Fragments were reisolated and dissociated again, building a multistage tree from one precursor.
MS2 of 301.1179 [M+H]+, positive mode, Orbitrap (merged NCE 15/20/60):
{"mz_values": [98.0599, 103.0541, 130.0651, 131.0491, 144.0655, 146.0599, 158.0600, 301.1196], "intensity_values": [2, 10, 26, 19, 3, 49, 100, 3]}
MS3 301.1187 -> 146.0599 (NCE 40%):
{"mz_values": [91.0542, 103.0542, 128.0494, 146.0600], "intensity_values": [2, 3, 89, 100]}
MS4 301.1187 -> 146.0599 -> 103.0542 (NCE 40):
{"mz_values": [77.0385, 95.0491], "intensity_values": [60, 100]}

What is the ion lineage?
C16H17N2O4+ -(C7H9NO3)-> C9H8NO+ -(CHNO)-> C8H7+
Question: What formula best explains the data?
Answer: C16H16N2O4
Question: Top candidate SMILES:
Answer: O=C(O)C1CCC1C(=O)NCc1c[nH]c(=O)c2ccccc12
